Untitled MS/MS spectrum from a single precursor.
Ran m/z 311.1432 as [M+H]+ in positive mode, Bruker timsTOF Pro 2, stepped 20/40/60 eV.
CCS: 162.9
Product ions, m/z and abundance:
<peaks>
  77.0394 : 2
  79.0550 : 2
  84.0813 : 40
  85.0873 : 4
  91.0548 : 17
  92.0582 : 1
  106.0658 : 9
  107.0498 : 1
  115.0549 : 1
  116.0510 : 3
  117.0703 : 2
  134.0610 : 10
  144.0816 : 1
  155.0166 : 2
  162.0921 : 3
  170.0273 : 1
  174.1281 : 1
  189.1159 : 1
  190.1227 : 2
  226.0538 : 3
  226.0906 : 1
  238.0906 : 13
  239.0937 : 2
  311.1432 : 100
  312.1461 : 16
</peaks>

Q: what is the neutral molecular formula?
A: C15H22N2O3S
Q: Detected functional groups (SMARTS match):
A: amide, sulfonamide, benzene ring, piperidine
Q: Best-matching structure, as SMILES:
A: CCC(=O)NCc1cccc(S(=O)(=O)N2CCCCC2)c1
